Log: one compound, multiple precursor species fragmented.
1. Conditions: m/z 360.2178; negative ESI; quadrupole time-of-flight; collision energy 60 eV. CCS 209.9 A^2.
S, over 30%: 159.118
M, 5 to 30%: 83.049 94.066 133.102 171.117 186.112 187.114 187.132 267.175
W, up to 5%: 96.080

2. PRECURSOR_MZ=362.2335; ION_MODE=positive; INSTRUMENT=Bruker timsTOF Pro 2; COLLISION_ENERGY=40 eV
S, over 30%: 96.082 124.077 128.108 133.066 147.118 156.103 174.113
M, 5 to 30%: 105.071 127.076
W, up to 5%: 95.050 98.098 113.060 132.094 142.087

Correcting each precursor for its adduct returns 361.2251 from 360.2178 as [M-H]-; 361.2262 from 362.2335 as [M+H]+.
What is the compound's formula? C21H31NO4
Label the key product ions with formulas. from the [M+H]+ precursor, 174.113 C8H16NO3+; 156.103 C8H14NO2+; 128.108 C7H14NO+; 124.077 C7H10NO+; 96.082 C6H10N+
Give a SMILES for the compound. COCC1(C(=O)O)CCCN(C(=O)CCc2ccc(C(C)(C)C)cc2)C1
